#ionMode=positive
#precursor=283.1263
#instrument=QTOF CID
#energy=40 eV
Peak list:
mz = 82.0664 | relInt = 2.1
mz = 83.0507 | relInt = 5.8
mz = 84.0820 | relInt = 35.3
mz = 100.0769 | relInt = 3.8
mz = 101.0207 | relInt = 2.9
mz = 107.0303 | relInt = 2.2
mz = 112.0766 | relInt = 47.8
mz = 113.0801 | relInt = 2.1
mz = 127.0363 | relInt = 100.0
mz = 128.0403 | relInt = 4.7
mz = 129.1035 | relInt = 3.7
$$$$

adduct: [M+H]+
neutral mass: 282.1180
precursor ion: C14H17F2N2O2+
fragments: 129.1035 C6H13N2O+, 127.0363 C7H5F2+, 112.0766 C6H10NO+, 100.0769 C5H10NO+, 84.0820 C5H10N+, 83.0507 C5H7O+
formula: C14H16F2N2O2
rdbe: 7
groups: amide, benzene ring, pyrrolidine, aryl fluoride
smiles: CC1CN(C(=O)Cc2ccc(F)c(F)c2)CC1C(N)=O
name: (3S,4S)-1-[2-(3,4-difluorophenyl)acetyl]-4-methylpyrrolidine-3-carboxamide
